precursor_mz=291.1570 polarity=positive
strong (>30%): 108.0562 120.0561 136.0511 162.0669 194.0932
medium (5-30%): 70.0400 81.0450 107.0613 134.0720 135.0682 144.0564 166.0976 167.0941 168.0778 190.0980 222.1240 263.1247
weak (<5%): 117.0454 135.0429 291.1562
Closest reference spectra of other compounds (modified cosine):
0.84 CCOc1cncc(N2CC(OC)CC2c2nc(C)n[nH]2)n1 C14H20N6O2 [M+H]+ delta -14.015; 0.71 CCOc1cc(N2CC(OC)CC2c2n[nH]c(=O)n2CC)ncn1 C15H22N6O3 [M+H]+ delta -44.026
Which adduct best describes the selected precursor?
[M+H]+
Possible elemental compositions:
C15H21F3O2 (+1.2 ppm), C13H18N6O2 (+2.1 ppm), C8H19ClN10 (+5.0 ppm), C15H27ClOS (+9.0 ppm), C21H19F (+9.1 ppm); 22 CHNOPSFCl formulas within 10 ppm
Candidate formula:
C13H18N6O2
Functional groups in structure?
methoxy; pyrrolidine
Proposed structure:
CCOc1cncc(N2CC(OC)CC2c2ncn[nH]2)n1
Putative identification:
2-ethoxy-6-[(2S,4R)-4-methoxy-2-(1H-1,2,4-triazol-5-yl)pyrrolidin-1-yl]pyrazine
Which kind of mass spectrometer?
Bruker timsTOF Pro 2
Collision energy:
40 eV
CCS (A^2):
168.5
